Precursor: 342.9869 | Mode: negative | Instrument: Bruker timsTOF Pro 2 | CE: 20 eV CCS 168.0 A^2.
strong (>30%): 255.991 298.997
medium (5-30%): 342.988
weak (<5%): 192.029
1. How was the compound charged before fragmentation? [M-H]-
2. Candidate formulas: C10H9ClF3N2O4P (+0.4 ppm), C10H10ClFO10 (-1.4 ppm), C12H9FN2O5S2 (+1.4 ppm), C14H6FN4O2PS (+2.5 ppm), C16H9O5PS (+9.7 ppm); 132 CHNOPSFCl formulas within 10 ppm
3. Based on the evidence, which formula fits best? C12H9FN2O5S2
4. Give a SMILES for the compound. NC(=O)c1sccc1NS(=O)(=O)c1ccc(C(=O)O)c(F)c1
